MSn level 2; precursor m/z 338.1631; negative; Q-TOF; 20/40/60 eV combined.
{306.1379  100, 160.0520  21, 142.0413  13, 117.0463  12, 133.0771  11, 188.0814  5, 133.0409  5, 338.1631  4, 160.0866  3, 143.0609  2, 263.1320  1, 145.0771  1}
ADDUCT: [M-H]-
FORMULA: C18H21N5O2
FRAGMENTS: 306.1379 C17H16N5O-; 160.0520 C8H6N3O-; 142.0413 C8H4N3-; 133.0771 C8H9N2-; 117.0463 C7H5N2-
NEUTRAL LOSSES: CH4O (methanol) to 306.1379
SMILES: COC1CC(c2nc(C)c(C)[nH]2)N(C(=O)c2cc(C)c(C#N)cn2)C1
